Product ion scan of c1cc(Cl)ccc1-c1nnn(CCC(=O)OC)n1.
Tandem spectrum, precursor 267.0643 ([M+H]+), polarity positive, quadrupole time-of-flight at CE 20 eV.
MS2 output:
- Major: 87.0450, 267.0652
- Moderate: 138.0113, 181.0283
- Minor: 195.0442
CCS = 159.4
